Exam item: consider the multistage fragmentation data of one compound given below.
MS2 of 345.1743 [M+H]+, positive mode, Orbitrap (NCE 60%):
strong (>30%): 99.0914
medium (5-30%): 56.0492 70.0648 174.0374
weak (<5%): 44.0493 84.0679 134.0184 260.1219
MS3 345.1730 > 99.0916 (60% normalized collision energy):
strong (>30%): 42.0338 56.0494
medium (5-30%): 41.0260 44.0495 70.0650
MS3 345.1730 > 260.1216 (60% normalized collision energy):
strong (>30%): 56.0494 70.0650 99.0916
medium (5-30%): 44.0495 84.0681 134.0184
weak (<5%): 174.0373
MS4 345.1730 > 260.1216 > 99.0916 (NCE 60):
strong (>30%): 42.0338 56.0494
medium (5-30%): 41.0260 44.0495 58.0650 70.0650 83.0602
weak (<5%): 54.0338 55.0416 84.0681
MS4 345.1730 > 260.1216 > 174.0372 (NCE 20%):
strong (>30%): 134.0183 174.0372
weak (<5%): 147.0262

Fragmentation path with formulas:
C18H25N4OS+ -(C13H14N2OS)-> C5H11N2+
C18H25N4OS+ -(C4H7NO)-> C14H18N3S+ -(C9H7NS)-> C5H11N2+
C18H25N4OS+ -(C4H7NO)-> C14H18N3S+ -(C4H10N2)-> C10H8NS+
Suggest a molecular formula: C18H24N4OS. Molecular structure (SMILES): CC(C)NC(=O)N1CCN(Cc2nc(-c3ccccc3)cs2)CC1.
